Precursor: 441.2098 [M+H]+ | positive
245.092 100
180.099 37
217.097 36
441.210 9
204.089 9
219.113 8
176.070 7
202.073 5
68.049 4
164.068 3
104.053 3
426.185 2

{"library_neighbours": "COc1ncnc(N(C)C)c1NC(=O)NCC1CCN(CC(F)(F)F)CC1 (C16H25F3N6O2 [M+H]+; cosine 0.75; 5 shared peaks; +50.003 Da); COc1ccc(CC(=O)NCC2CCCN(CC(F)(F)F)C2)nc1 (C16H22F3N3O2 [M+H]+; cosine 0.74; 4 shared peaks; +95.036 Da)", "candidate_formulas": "C16H28ClF3N8O (-0.3 ppm), C21H27F3N4O3 (-2.3 ppm), C21H33ClN4O2S (+2.8 ppm); 80 CHNOPSFCl formulas within 5 ppm", "formula": "C21H27F3N4O3", "fragments": "245.092 C13H13N2O3+, 217.097 C12H13N2O2+, 180.099 C8H13F3N+", "rdbe": "9", "smiles": "COc1ccc(OC)c(-c2cc(C(=O)NCC3CCN(CC(F)(F)F)CC3)n(C)n2)c1", "instrument": "Orbitrap ID-X", "collision_energy": "45% (normalized)"}
